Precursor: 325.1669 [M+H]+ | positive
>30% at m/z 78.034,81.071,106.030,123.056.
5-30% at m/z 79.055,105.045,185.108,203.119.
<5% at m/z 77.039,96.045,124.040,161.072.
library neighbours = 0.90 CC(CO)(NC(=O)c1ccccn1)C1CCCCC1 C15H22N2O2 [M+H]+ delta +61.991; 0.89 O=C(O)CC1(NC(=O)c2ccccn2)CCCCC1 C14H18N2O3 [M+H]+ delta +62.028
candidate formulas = C18H20N4O2 (+3.1 ppm), C18H28OS2 (+4.5 ppm), C10H25ClN8S (-4.7 ppm), C12H25ClN4O4 (+9.8 ppm); 33 CHNOPSFCl formulas within 10 ppm
formula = C18H20N4O2
fragments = 123.056 C6H7N2O+, 106.030 C6H4NO+, 78.034 C5H4N+
groups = amide, pyridine
smiles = O=C(NC1CCC(NC(=O)c2ccccn2)CC1)c1ccccn1
instrument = Bruker timsTOF Pro 2
collision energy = 40 eV
ccs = 177.2
